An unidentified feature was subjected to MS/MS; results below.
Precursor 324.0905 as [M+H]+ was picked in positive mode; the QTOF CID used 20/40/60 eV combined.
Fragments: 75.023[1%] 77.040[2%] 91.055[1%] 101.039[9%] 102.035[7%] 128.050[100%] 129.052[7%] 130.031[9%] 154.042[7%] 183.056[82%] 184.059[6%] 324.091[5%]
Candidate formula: C18H14ClN3O
Assigned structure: Cc1ccc(NCc2ncc(-c3ccc(C#N)cc3)o2)c(Cl)c1
